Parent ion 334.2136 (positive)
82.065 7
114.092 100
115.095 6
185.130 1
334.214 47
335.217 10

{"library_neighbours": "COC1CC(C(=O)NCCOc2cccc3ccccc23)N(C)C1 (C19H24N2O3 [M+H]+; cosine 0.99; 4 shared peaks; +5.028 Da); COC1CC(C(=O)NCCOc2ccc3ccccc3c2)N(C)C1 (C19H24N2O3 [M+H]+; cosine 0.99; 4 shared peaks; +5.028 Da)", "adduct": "[M+H]+", "formula": "C18H27N3O3", "fragments": "114.092 C6H12NO+, 82.065 C5H8N+", "smiles": "COc1ccccc1N1CCN(C(=O)C2CC(OC)CN2C)CC1", "instrument": "Bruker timsTOF Pro 2", "collision_energy": "20 eV", "ccs": "183.9"}
